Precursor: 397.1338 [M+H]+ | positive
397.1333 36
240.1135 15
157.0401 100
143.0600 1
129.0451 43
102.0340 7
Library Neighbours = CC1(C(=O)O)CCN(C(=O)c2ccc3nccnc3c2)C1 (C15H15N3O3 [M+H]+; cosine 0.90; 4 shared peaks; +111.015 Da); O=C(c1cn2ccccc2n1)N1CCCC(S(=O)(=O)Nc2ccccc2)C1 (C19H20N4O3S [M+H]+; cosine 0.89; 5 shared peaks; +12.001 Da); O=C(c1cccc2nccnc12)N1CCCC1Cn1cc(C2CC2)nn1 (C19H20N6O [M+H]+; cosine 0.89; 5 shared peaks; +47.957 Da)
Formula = C20H20N4O3S
Fragments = 240.1135 C14H14N3O+; 157.0401 C9H5N2O+; 129.0451 C8H5N2+
Smiles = O=C(c1ccc2nccnc2c1)N1CCC(NS(=O)(=O)c2ccccc2)CC1
Instrument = Bruker timsTOF Pro 2
Collision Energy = stepped 20/40/60 eV
Ccs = 187.9
